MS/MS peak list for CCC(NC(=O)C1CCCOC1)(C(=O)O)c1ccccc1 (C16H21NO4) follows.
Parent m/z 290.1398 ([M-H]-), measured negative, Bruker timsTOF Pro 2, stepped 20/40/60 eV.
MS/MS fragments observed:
above 30% of base peak: 246.149, 216.139 | 5-30%: 217.110 | below 5%: 228.142
